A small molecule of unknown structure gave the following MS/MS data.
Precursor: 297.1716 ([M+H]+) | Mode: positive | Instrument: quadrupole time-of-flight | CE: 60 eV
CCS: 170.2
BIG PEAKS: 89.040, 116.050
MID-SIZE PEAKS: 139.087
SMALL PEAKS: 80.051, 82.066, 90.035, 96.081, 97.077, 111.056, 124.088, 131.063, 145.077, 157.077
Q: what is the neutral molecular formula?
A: C17H20N4O
Q: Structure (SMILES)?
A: Cc1nnc(C2CCCN(Cc3ccccc3C#N)C2C)o1
